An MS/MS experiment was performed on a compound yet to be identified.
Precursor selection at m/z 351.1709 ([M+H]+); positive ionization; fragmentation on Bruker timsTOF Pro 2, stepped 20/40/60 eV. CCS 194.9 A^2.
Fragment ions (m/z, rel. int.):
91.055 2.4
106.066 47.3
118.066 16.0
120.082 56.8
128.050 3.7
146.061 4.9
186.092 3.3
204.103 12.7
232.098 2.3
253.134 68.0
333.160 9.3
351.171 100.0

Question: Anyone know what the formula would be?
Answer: C21H22N2O3
Question: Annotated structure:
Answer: O=C(Nc1ccc(CC(=O)N2CCc3ccccc32)cc1)C1CCOC1
